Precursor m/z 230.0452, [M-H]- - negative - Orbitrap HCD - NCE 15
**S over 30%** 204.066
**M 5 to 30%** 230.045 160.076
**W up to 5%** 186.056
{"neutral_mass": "231.0532", "candidate_formulas": "C7H10ClN5O2 (+0.8 ppm), C6H10N5O3P (+1.5 ppm), C10H11F2NOS (-2.0 ppm), C13H10FNS (+2.9 ppm), C12H9NO4 (-2.9 ppm); 6 CHNOPSFCl formulas within 5 ppm", "formula": "C12H9NO4", "fragments": "186.056 C11H8NO2-", "neutral_losses": "CO2 (carbon dioxide) to 186.056", "smiles": "C=CCN1C(=O)c2ccc(C(=O)O)cc2C1=O"}
